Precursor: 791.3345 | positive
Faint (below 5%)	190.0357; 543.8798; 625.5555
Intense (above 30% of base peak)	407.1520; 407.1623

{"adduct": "[2M+Na]+", "formula": "C19H21FN6O2", "precursor_ion": "C38H42F2N12NaO4+", "fragments": "190.0357 C7H4N5O2+", "smiles": "Cn1ncc2c(=O)n(CC(=O)N3CCC(Nc4ccccc4F)CC3)cnc21", "name": "5-(2-{4-[(2-fluorophenyl)amino]piperidin-1-yl}-2-oxoethyl)-1-methyl-1H,4H,5H-pyrazolo[3,4-d]pyrimidin-4-one", "instrument": "Bruker timsTOF Pro 2", "collision_energy": "40 eV", "ccs": "269.6"}
